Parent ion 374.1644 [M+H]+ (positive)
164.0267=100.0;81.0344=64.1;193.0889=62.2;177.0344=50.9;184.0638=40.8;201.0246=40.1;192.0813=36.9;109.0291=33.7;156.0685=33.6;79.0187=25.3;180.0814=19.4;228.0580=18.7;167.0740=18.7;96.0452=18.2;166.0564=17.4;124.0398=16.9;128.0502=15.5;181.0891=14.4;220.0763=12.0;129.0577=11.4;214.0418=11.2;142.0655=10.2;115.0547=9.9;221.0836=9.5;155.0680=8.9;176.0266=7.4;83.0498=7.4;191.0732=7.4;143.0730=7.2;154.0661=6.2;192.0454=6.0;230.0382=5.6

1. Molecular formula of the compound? C20H24ClN3O2
2. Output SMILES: c1cc(CN(CC)CC)oc1C(=O)NCCc1c[nH]c2c(Cl)cccc12
3. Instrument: Bruker timsTOF Pro 2
4. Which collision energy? 60 eV
5. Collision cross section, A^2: 181.0
